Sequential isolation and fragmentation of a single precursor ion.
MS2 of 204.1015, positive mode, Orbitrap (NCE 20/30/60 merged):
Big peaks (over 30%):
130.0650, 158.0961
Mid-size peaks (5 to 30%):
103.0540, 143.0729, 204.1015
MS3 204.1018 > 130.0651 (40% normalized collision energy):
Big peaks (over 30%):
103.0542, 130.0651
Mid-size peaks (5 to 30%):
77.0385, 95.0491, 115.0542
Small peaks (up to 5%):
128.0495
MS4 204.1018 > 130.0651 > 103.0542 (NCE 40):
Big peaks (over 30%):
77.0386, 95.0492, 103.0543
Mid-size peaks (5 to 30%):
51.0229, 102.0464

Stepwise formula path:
C12H14NO2+ -(C3H6O2)-> C9H8N+ -(CHN)-> C8H7+
Identify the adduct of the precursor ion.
[M+H]+
Based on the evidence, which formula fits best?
C12H13NO2
SMILES:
CCn1cc(CC(=O)O)c2ccccc21
